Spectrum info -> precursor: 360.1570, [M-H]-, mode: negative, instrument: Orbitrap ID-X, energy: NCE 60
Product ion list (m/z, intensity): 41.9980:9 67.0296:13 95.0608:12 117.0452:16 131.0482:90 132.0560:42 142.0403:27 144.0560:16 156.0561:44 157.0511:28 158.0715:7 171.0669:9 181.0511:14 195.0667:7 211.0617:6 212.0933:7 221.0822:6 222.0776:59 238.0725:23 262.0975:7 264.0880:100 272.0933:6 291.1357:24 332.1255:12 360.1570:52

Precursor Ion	C19H18N7O-
Fragments	291.1357 C16H15N6-, 264.0880 C14H10N5O-, 238.0725 C12H8N5O-, 222.0776 C12H8N5-, 144.0560 C8H6N3-, 132.0560 C7H6N3-, 131.0482 C7H5N3-, 117.0452 C7H5N2-
Formula	C19H19N7O
Rdbe	14
Name	1-(1H-1,3-BENZODIAZOL-2-YL)-4-(1-ETHYL-1H-PYRAZOL-4-YL)-3-METHYL-1H,4H,5H,6H,7H-PYRAZOLO[3,4-B]PYRIDIN-6-ONE
Smiles	CCn1cc(C2CC(=O)Nc3c2c(C)nn3-c2nc3ccccc3[nH]2)cn1
